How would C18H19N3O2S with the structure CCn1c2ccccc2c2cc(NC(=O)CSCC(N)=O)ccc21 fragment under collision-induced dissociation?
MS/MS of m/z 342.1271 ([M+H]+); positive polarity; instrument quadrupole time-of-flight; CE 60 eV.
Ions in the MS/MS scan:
major: 167.0728 [C12H9N+] 182.0848 [C12H10N2+] 194.0861 195.0923 [C13H11N2+] 223.1239 [C15H15N2+]
moderate: 168.0811 [C12H10N+] 179.0731 [C13H9N+] 180.0812 [C13H10N+] 181.0764 [C12H9N2+] 193.0767 [C13H9N2+] 196.1125 [C14H14N+] 207.0923 [C14H11N2+] 208.0995 [C14H12N2+] 210.1147 [C14H14N2+] 222.0793 [C14H10N2O+] 249.1042
